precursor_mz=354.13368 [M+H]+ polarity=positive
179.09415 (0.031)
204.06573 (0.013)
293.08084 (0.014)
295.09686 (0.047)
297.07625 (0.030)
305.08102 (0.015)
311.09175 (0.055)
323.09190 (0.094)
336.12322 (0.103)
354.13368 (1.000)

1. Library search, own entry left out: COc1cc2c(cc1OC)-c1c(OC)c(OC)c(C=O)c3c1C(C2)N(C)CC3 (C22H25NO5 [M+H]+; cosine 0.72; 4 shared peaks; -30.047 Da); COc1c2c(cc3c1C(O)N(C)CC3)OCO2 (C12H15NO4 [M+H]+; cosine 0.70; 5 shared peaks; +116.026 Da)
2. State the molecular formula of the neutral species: C20H19NO5
3. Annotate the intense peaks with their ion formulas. 336.12322 C20H18NO4+, 323.09190 C19H15O5+, 311.09175 C18H15O5+
4. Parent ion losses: H2O (water) to 336.12322; CH5N (methylamine) to 323.09190
5. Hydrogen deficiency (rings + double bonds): 12
6. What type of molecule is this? Indanes / Indanones
7. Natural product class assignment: Alkaloids / Tyrosine alkaloids / Aporphine alkaloids
8. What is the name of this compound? Parfumine
9. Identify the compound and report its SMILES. COc1cc2c(cc1O)C1(Cc3ccc4c(c3C1=O)OCO4)N(C)CC2
10. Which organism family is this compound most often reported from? Papaveraceae
11. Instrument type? Orbitrap ID-X
12. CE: NCE 20%
